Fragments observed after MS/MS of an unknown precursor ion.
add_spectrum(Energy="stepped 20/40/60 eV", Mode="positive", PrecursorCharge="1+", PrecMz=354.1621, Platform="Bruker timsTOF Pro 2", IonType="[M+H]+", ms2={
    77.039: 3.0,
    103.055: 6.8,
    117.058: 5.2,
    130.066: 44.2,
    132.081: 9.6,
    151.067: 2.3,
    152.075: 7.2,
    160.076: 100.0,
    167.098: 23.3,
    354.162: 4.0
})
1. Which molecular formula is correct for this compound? C20H20FN3O2
2. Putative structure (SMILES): c1cc2c(cc1F)N(C(=O)Cc1c[nH]c3cccc(OC)c13)CCN2C
3. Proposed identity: 1-(7-fluoro-4-methyl-1,2,3,4-tetrahydroquinoxalin-1-yl)-2-(4-methoxy-1H-indol-3-yl)ethan-1-one
